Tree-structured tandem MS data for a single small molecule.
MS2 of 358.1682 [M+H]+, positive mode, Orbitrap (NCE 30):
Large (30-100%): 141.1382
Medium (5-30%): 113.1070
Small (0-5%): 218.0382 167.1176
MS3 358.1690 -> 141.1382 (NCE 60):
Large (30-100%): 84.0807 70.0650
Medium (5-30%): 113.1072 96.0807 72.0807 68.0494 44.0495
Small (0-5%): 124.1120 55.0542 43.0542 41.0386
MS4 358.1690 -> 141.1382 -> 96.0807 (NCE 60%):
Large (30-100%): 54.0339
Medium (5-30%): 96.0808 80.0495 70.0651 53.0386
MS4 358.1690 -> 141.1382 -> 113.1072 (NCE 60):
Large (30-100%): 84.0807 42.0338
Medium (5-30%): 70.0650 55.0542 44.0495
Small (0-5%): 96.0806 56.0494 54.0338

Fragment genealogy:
C18H24N5OS+ -(C10H7N3OS)-> C8H17N2+ -(C2H7N)-> C6H10N+
C18H24N5OS+ -(C10H7N3OS)-> C8H17N2+ -(C2H4)-> C6H13N2+
1. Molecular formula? C18H23N5OS
2. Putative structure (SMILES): C(NC(=O)N1CCC(N2CCCC2)C1)c1nnc(-c2ccccc2)s1
